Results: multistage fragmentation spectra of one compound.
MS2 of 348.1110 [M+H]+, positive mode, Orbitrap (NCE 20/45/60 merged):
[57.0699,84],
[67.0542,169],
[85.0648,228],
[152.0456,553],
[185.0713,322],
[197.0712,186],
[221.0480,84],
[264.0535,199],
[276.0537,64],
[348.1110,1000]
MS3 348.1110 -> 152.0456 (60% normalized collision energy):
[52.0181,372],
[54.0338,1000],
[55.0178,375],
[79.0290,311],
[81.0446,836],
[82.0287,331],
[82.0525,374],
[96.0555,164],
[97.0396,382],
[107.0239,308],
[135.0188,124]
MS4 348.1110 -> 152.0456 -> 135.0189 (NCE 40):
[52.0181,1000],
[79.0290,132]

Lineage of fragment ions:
C17H19ClN3O3+ -(C11H13ClO)-> C6H6N3O2+ -(H3N)-> C6H3N2O2+
1. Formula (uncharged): C17H18ClN3O3
2. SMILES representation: O=C1NC2=C(C(=O)N(CC3CCCO3)C2)C(c2ccccc2Cl)N1
